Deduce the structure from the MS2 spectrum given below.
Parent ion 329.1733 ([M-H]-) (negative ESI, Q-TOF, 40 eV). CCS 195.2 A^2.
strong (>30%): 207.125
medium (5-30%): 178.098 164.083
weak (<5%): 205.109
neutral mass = 330.1804
formula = C16H22N6O2
smiles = Cc1cnn(CC(=O)N2CCC(c3cc(O)nc(N(C)C)n3)C2)c1
